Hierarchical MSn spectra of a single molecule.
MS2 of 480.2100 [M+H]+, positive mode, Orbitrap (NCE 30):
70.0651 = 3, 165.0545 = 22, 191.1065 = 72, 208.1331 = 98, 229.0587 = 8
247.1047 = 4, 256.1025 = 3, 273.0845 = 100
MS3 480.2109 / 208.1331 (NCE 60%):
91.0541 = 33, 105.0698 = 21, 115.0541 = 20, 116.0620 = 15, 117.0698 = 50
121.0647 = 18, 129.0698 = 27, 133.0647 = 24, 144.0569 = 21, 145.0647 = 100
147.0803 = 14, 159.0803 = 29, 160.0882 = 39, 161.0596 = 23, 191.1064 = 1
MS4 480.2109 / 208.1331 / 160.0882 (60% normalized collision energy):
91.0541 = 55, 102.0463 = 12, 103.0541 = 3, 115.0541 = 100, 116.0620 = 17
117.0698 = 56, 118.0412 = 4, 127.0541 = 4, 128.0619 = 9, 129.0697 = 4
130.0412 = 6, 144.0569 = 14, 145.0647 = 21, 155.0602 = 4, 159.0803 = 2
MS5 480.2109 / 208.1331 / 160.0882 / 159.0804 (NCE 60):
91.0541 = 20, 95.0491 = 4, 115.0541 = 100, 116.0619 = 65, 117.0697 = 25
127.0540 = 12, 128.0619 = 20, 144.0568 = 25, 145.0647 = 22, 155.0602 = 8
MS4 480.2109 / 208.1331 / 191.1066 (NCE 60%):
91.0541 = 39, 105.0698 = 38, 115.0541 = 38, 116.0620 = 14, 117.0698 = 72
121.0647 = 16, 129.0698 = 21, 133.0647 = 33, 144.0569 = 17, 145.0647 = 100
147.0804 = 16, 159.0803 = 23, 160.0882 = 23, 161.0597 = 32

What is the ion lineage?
C24H29F3N3O4+, minus C12H11F3N2O2 gives C12H18NO2+, minus CH6NO gives C11H12O+, minus H gives C11H11O+
C24H29F3N3O4+, minus C12H11F3N2O2 gives C12H18NO2+, minus H3N gives C12H15O2+
1. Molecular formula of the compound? C24H28F3N3O4
2. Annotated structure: COc1ccc(C2CCCN2C(=O)Nc2cc(C(F)(F)F)ccc2N2CCOCC2)cc1OC
